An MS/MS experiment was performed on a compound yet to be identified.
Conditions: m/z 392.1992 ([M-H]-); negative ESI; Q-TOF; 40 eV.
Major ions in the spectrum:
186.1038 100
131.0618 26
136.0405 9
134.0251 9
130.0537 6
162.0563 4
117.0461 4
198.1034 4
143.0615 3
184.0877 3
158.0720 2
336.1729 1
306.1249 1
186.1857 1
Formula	C23H27N3O3
Smiles	CCOc1cc(CN2CCCC2c2nc3ccccc3[nH]2)ccc1OC(=O)CC
